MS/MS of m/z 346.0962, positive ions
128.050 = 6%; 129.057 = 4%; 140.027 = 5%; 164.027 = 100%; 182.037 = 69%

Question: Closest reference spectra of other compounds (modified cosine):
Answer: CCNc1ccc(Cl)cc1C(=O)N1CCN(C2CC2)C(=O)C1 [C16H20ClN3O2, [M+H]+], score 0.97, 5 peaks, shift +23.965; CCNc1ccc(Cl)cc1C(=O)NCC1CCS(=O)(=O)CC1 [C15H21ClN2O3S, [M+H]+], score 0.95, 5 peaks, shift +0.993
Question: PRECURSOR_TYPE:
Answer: [M+H]+
Question: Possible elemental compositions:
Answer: C12H13F2N5O5 (+1.3 ppm), C8H18ClFN7O3P (+2.3 ppm), C17H16ClN3O3 (+2.6 ppm), C10H18F2N3O6P (-3.5 ppm), C11H14F2N7O2P (-7.4 ppm); 86 CHNOPSFCl formulas within 10 ppm
Question: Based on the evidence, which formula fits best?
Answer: C17H16ClN3O3
Question: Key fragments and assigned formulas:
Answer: 182.037 C9H9ClNO+, 164.027 C9H7ClN+, 140.027 C7H7ClN+, 129.057 C9H7N+, 128.050 C9H6N+
Question: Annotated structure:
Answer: c1cc(Cl)cc(C(=O)Nc2ccc3c(c2)OCC(=O)N3)c1NCC
Question: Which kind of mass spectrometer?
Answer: Bruker timsTOF Pro 2
Question: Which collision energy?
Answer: 20/40/60 eV combined
Question: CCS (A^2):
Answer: 188.3
